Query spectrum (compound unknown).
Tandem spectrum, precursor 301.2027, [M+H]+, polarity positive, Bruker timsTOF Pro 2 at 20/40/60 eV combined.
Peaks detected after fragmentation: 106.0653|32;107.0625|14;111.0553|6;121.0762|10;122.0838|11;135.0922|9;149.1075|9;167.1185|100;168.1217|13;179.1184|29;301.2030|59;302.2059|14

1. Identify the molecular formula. C17H24N4O
2. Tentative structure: Cn1ccnc1C1OCCCC1CNCCc1cccnc1
3. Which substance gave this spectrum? {[(2R,3S)-2-(1-methyl-1H-imidazol-2-yl)oxan-3-yl]methyl}[2-(pyridin-3-yl)ethyl]amine
